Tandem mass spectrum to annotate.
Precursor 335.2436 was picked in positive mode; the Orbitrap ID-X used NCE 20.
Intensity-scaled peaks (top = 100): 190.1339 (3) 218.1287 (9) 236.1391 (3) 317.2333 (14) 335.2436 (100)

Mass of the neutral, [M+H]+ basis: 335.2436 - 1.0073 = 334.2363 Da
5 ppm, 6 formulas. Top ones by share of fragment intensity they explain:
C18H38OS2 -0.3 ppm, 49%
C18H30N4O2 -1.7 ppm, 100%
C17H34O6 +2.3 ppm, 49%
The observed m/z 218.1287 matches C12H16N3O+, which is contained in C18H30N4O2 and absent from C17H34O6.
Record: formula C18H30N4O2; mass accuracy -1.7 ppm; RDBE 6; chosen by fragment support.
Taking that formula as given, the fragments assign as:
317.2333 C18H29N4O+, loss of water (H2O)
218.1287 C12H16N3O+, loss of C6H15NO
Fragment-to-structure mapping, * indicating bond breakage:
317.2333 *CC(NC(=O)C1CCCN(c2nc(C)cc(C)n2)C1)C(C)CC
218.1287 *C(=O)C1CCCN(c2nc(C)cc(C)n2)C1
Our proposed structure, CCC(C)C(CO)NC(=O)C1CCCN(c2nc(C)cc(C)n2)C1, matches the formula C18H30N4O2.
WARNING: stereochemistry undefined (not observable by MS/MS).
